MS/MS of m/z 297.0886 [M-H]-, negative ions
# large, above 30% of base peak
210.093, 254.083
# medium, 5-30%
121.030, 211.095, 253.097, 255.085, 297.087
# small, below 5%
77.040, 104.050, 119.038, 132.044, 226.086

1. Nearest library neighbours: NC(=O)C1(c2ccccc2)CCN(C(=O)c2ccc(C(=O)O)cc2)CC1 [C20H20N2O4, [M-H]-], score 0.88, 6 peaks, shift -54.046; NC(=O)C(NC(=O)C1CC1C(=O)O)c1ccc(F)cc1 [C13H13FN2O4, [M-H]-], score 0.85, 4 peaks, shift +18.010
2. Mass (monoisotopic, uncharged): 298.0954
3. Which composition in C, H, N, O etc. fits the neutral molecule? C16H14N2O4
4. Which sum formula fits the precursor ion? C16H13N2O4-
5. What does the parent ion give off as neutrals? CHNO (isocyanic acid) to 254.083; CO2 (carbon dioxide) to 253.097
6. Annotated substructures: carboxylic acid; amide; benzene ring
7. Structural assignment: NC(=O)C(NC(=O)c1ccc(C(=O)O)cc1)c1ccccc1
8. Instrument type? Bruker timsTOF Pro 2
9. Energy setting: stepped 20/40/60 eV
10. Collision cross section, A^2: 182.2
